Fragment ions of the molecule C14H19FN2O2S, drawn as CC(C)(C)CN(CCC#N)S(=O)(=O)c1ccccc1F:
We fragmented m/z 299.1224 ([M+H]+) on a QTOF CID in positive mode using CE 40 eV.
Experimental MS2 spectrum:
m/z 71.085 (I=5)
m/z 75.025 (I=3)
m/z 83.029 (I=2)
m/z 95.029 (I=80)
m/z 111.027 (I=2)
m/z 123.037 (I=12)
m/z 158.991 (I=100)
m/z 160.986 (I=4)
m/z 188.016 (I=3)
m/z 188.020 (I=2)
CCS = 158.1
